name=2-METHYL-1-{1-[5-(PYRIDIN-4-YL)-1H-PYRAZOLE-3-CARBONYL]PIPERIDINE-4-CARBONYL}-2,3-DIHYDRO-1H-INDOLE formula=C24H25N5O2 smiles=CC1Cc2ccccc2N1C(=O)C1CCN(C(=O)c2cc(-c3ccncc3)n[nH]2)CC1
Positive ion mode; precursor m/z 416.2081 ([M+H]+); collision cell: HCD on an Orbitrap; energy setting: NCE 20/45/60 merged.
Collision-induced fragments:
84.0805, 7; 112.0754, 45; 116.0492, 50; 144.0442, 21; 172.0505, 27; 190.0611, 61; 245.1648, 11; 416.2076, 100
